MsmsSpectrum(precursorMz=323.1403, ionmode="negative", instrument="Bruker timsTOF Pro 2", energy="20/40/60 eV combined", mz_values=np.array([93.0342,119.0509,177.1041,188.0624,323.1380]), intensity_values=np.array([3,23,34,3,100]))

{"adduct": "[M-H]-", "formula": "C19H20N2O3", "fragments": "177.1041 C10H13N2O-, 119.0509 C8H7O-", "smiles": "Cc1cccc(C(=O)NCCNC(=O)C2COc3ccccc32)c1"}
